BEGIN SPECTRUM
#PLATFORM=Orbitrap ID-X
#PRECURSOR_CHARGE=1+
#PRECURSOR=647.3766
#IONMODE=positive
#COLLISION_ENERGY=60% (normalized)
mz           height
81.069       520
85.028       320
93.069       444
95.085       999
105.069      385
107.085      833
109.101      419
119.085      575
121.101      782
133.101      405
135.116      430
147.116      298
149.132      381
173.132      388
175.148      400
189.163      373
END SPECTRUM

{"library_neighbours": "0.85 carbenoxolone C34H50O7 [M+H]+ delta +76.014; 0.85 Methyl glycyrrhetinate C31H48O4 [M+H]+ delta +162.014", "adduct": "[M+H]+", "formula": "C36H54O10", "precursor_ion": "C36H55O10+", "class": "Lipids and lipid-like molecules / Prenol lipids", "np_class": "Terpenoids; Triterpenoids; Oleanane triterpenoids", "smiles": "CC1(C(=O)O)CCC2(C)CCC3(C)C(=CC(=O)C4C5(C)CCC(OC6OC(C(=O)O)C(O)C(O)C6O)C(C)(C)C5CCC43C)C2C1", "name": "Monoglucuronylglycyrrhetinic acid", "main_genus": "Glycyrrhiza"}
